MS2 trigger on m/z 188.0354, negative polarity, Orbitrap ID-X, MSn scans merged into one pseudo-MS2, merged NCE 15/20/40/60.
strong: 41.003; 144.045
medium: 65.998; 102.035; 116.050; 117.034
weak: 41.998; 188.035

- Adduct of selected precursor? [M-H]-
- Proposed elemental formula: C10H7NO3
- Composition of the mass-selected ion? C10H6NO3-
- Connectivity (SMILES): O=C(O)c1cnc(-c2ccccc2)o1
